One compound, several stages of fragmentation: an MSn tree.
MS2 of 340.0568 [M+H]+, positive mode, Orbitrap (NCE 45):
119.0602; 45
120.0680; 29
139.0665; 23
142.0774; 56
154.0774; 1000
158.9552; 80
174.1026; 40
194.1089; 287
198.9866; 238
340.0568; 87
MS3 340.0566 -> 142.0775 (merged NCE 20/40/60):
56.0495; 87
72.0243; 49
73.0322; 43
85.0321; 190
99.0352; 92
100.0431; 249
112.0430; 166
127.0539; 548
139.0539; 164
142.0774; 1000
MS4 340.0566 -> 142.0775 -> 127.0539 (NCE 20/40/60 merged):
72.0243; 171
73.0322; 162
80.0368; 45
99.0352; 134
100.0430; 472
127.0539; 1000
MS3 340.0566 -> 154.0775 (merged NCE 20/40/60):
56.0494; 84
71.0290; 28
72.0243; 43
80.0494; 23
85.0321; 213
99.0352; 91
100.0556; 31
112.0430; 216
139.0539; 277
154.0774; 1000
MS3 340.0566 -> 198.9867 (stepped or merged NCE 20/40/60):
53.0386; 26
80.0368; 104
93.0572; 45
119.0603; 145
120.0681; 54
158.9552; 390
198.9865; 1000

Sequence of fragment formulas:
C13H16BrFN5+ -(C7H7BrN2)-> C6H9FN3+ -(CH3)-> C5H6FN3+
C13H16BrFN5+ -(C6H7BrN2)-> C7H9FN3+
C13H16BrFN5+ -(C6H8FN3)-> C7H8BrN2+
- Suggest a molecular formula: C13H15BrFN5
- What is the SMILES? CCc1ncnc(N2CC(Cn3cc(Br)cn3)C2)c1F
